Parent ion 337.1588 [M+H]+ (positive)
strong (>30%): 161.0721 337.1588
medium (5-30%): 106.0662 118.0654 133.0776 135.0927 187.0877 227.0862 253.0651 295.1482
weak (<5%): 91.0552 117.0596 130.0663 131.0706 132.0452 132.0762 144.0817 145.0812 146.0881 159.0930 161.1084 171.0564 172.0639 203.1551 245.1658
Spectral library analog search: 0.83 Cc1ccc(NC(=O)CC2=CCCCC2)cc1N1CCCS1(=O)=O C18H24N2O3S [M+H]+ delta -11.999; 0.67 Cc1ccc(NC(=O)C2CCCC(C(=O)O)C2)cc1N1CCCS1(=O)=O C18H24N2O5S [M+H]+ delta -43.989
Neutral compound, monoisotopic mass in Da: 336.1508
Formula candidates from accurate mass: C17H22ClFN4 (-0.5 ppm), C17H24N2O3S (+2.3 ppm), C19H22F2O3 (-6.5 ppm), C9H21ClN10O2 (-6.6 ppm); 51 CHNOPSFCl formulas within 10 ppm
Identify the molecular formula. C17H24N2O3S
Annotate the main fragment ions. 253.0651 C11H13N2O3S+, 227.0862 C10H15N2O2S+, 187.0877 C11H11N2O+, 161.0721 C9H9N2O+, 135.0927 C8H11N2+
Q: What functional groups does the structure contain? amide, aniline nitrogen, sulfonamide, benzene ring
Compound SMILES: CC(C)=C(C)CC(=O)Nc1ccc(C)c(N2CCCS2(=O)=O)c1
MS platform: Bruker timsTOF Pro 2
Which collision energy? 20/40/60 eV combined
CCS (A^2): 180.7
